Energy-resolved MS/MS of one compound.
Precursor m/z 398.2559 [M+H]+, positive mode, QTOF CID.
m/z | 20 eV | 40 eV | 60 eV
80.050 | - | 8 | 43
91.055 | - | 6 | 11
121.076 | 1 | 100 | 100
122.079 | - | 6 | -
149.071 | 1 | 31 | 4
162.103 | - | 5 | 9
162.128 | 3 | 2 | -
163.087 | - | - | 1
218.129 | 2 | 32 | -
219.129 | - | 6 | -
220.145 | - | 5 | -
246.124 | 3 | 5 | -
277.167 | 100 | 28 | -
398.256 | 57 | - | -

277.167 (C14H21N4O2+) is most intense at low collision energy but is overtaken by 121.076 (C7H9N2+) at high collision energy.
Suggest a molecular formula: C22H31N5O2. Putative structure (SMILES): CNC(=O)CN(CC(C)N(C)Cc1ccccc1)C(=O)c1nc(C)c(C)nc1C.
